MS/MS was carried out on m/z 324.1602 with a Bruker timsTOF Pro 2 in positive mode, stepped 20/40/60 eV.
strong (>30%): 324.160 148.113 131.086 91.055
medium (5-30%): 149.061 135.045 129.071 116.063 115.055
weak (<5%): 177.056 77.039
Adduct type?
[M+H]+
Neutral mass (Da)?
323.1521
Formulas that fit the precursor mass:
C13H21N7OS (+0.3 ppm), C20H21NO3 (+2.4 ppm), C15H22ClN5O (+5.1 ppm), C13H18FN7O2 (+7.2 ppm), C14H26ClNO5 (+9.2 ppm); 33 CHNOPSFCl formulas within 10 ppm
Elemental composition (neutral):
C20H21NO3
2D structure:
O=C(CCc1cccc2c1OCO2)NCC1CCc2ccccc21
